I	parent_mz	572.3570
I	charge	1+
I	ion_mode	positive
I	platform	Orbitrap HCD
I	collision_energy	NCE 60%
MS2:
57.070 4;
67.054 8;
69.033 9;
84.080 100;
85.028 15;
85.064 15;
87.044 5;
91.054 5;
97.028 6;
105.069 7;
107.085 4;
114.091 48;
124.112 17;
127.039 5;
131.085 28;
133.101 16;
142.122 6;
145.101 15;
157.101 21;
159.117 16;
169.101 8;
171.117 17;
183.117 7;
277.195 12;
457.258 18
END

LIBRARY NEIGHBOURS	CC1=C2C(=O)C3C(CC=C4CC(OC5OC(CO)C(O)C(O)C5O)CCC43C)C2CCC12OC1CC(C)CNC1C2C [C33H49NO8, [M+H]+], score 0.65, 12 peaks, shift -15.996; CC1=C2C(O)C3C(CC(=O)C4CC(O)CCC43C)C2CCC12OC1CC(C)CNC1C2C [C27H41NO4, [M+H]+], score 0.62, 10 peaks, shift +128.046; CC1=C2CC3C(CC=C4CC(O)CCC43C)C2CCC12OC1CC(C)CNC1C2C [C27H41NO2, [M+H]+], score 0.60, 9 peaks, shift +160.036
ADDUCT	[M+H]+
NEUTRAL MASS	571.3509
FORMULA	C33H49NO7
FRAGMENTS	457.258 C27H37O6+; 157.101 C12H13+; 131.085 C10H11+; 114.091 C6H12NO+; 84.080 C5H10N+
CLASS	Benzenoids > Fluorenes
SMILES	Cc1c(C(C)C2NCC(C)CC2O)ccc2c1CC1C2CC=C2CC(OC3OC(CO)C(O)C(O)C3O)CCC21C
NAME	Veratrosine
